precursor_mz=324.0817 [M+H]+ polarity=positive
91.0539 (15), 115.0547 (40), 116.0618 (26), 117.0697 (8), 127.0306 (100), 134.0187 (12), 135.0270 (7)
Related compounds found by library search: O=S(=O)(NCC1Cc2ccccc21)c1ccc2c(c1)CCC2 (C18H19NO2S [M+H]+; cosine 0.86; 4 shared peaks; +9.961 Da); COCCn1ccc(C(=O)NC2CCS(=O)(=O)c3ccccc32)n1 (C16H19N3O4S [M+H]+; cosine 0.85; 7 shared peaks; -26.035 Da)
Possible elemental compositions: C14H14FN3O3S (+1.3 ppm), C10H13F3N5O2P (-4.6 ppm), C15H15FNO4P (+6.7 ppm), C14H11F2N3O4 (+8.2 ppm); 71 CHNOPSFCl formulas within 10 ppm
Empirical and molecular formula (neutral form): C14H14FN3O3S
Fragment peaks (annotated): 127.0306 C5H4FN2O+; 117.0697 C9H9+; 116.0618 C4H7FN3+; 115.0547 C9H7+; 91.0539 C7H7+
In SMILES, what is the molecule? Cc1[nH]nc(C(=O)NC2CCS(=O)(=O)c3ccccc32)c1F
Instrument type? Bruker timsTOF Pro 2
Which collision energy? 60 eV
CCS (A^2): 169.2
